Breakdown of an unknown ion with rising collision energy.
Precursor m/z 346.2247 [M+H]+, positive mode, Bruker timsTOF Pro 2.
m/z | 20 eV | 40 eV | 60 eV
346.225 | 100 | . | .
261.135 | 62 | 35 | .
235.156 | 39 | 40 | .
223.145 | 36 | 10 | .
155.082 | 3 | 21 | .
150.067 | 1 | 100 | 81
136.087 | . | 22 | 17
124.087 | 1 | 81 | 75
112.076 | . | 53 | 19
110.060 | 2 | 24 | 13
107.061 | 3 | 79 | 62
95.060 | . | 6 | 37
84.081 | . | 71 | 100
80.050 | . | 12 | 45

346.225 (C18H28N5O2+) is most intense at low collision energy but is overtaken by 84.081 (C5H10N+) at high collision energy.
- Deduce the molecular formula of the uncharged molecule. C18H27N5O2
- Deduced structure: c1n[nH]c2c1CN(C(=O)C1CCCN(C(=O)NC3CCCC3)C1)CC2
